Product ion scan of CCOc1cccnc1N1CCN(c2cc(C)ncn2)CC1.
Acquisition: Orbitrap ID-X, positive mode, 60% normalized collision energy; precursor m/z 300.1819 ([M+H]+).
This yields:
# Big peaks, above 30% of base peak
163.087 [C9H11N2O+], 110.071 [C5H8N3+], 136.087 [C7H10N3+], 137.071 [C7H9N2O+], 109.076 [C6H9N2+], 161.071 [C9H9N2O+]
# Mid-size peaks, 5-30%
162.079 [C9H10N2O+], 122.071 [C6H8N3+], 135.055 [C7H7N2O+], 134.047 [C7H6N2O+], 112.039, 92.049 [C6H6N+]
